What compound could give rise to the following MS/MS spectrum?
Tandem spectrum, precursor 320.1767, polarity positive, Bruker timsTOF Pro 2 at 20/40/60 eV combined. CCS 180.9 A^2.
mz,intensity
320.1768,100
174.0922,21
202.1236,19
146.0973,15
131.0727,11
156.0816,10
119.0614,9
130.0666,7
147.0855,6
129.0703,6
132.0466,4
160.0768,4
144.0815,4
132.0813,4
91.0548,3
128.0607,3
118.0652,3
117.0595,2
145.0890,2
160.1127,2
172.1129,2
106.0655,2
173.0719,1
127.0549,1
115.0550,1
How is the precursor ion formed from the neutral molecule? [M+H]+
Elemental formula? C20H21N3O
Best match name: 3-(1H-1,3-benzodiazol-1-yl)-N-(5,6,7,8-tetrahydronaphthalen-1-yl)propanamide
Annotation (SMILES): O=C(CCn1cnc2ccccc21)Nc1cccc2c1CCCC2
